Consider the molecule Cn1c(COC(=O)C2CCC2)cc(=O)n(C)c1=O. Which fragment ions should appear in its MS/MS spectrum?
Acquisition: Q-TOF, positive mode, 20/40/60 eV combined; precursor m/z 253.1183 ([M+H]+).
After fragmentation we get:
Intense (> 30 %):
125.072, 253.119
Moderate (5–30 %):
154.074, 171.077, 225.088
Faint (≤ 5 %):
97.053, 114.056
Ion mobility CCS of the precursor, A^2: 158.9
